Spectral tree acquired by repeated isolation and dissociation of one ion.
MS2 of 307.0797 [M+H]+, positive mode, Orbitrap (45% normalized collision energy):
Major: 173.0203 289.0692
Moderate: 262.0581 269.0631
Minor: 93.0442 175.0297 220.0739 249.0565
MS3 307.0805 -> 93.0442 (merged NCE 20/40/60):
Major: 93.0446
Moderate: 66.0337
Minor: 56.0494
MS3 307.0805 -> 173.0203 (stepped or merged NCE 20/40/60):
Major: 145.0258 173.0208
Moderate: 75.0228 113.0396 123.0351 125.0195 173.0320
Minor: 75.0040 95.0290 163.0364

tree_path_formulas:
C14H10F3N4O+ -(C6H6N4)-> C8H4F3O+
FORMULA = C14H9F3N4O
SMILES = O=C(Nc1cccn2cnnc12)c1cccc(C(F)(F)F)c1
NAME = N-{[1,2,4]TRIAZOLO[4,3-A]PYRIDIN-8-YL}-3-(TRIFLUOROMETHYL)BENZAMIDE
